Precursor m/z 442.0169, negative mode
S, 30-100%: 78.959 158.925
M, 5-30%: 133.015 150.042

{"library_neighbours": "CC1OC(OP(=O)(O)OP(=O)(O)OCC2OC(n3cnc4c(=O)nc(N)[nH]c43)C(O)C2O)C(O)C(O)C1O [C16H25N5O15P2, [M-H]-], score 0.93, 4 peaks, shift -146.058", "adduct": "[M-H]-", "formula": "C10H15N5O11P2", "np_class": "Carbohydrates / Nucleosides", "smiles": "P(=O)(O)(O)OP(=O)(O)OCC1OC(n2cnc3c(=O)nc(N)[nH]c32)C(O)C1O", "name": "Guanosine Diphosphate", "instrument": "Orbitrap ID-X", "collision_energy": "60% (normalized)"}
